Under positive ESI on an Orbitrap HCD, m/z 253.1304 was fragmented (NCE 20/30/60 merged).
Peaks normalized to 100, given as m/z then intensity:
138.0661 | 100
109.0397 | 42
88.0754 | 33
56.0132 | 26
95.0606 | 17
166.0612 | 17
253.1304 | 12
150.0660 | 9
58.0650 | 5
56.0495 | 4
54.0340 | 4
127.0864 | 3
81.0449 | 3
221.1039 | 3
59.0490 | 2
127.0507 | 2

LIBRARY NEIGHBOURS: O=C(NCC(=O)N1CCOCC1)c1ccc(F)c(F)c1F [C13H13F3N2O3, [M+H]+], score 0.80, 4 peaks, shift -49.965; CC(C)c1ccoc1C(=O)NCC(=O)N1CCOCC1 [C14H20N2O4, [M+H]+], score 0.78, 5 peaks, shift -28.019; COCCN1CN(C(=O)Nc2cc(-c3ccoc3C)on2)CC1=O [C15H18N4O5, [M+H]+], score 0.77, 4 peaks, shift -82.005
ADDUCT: [M+H]+
NEUTRAL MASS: 252.1222
CANDIDATE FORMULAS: C8H17FN4O4 (-1.0 ppm), C9H21N2O4P (-3.1 ppm), C11H16N4O3 (+3.5 ppm), C10H21ClN2O3 (-3.8 ppm), C9H18F2N4S (+4.4 ppm)
FORMULA: C11H16N4O3
RDBE: 6
SMILES: COCCN1CN(C(=O)c2ccnn2C)CC1=O
NAME: 3-(2-methoxyethyl)-1-(1-methyl-1H-pyrazole-5-carbonyl)imidazolidin-4-one
